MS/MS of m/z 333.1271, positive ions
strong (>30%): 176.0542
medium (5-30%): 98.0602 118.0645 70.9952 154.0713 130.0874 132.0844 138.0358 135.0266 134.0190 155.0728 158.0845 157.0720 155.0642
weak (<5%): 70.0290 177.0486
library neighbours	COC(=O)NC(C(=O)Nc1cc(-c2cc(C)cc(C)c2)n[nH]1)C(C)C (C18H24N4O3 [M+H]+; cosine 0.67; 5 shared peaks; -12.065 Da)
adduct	[M+H]+
formula	C17H20N2O3S
fragments	177.0486 C9H9N2S+, 176.0542 C10H10NS+, 157.0720 C7H11NO3+, 155.0642 C7H11N2S+, 138.0358 C7H8NS+, 130.0874 C6H12NO2+, 98.0602 C5H8NO+, 70.0290 C3H4NO+
groups	ester; methoxy; tertiary amine; benzene ring; morpholine; thiazole
smiles	COC(=O)C1CN(Cc2cnc(-c3ccc(C)cc3)s2)CCO1
instrument	Bruker timsTOF Pro 2
collision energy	60 eV
ccs	179.4
